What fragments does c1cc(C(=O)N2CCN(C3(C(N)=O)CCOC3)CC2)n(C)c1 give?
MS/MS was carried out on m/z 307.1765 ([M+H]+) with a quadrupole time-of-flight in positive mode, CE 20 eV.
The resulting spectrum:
108.0448 (100, C6H6NO+), 155.1181 (3, C8H15N2O+), 181.0974 (3, C9H13N2O2+), 182.1294 (5, C9H16N3O+), 198.1243 (9, C9H16N3O2+), 226.1192 (6, C10H16N3O3+), 262.1555 (30, C14H20N3O2+), 307.1770 (43, C15H23N4O3+)
